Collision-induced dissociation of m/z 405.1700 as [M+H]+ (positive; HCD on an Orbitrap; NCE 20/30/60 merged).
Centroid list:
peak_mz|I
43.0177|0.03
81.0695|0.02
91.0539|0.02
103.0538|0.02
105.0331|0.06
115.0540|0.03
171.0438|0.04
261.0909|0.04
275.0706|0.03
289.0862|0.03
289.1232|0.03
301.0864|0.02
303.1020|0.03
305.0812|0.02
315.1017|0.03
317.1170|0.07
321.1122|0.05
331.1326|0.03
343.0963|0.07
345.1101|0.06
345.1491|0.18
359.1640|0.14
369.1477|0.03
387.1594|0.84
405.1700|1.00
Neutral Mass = 404.1624
Fragments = 387.1594 C25H23O4+, 359.1640 C24H23O3+, 345.1491 C23H21O3+, 343.0963 C22H15O4+, 317.1170 C21H17O3+
Neutral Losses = H2O (water) to 387.1594
Formula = C25H24O5
Rdbe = 14
Class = Neoflavonoids / Prenylated neoflavonoids
Groups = ketone, phenol, benzene ring
Smiles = CC(CC)C(=O)c1c2c(c3oc(=O)cc(-c4ccccc4)c3c1O)C=CC(C)(C)O2
Name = MAB5
